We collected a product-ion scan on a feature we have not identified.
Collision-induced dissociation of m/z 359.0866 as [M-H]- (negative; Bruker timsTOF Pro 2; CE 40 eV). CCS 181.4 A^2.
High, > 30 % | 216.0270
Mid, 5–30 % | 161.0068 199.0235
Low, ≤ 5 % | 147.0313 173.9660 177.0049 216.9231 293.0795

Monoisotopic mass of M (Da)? 360.0946. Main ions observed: 199.0235 C7H2F3N4-. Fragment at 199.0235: C7H2F3N4-. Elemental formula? C16H11F3N6O. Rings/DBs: 13. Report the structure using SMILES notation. Cc1cc(Oc2ccc(-n3cccn3)cc2)n2nc(C(F)(F)F)nc2n1.
